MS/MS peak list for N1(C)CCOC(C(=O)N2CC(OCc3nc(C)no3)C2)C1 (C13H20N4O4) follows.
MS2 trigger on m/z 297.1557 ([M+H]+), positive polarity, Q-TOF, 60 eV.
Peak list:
[
    mz: 70.066, i: 29
    mz: 72.082, i: 20
    mz: 82.066, i: 3
    mz: 85.054, i: 2
    mz: 95.061, i: 2
    mz: 97.041, i: 3
    mz: 98.061, i: 3
    mz: 100.077, i: 100
]
CCS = 169.4
